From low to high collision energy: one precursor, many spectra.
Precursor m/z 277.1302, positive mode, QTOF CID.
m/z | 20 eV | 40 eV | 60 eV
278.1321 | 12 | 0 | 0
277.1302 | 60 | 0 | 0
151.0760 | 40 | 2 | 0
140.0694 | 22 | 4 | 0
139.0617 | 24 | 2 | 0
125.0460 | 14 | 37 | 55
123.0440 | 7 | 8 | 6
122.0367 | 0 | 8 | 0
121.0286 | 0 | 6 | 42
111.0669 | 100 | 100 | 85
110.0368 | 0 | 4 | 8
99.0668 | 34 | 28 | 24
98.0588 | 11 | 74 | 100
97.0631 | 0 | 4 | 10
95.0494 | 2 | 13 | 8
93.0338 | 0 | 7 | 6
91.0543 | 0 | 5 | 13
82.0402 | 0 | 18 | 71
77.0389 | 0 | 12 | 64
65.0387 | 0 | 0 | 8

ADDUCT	[M+H]+
FORMULA	C13H16N4O3
SMILES	CCOc1ccccc1OCC(=O)Nc1n[nH]c(C)n1
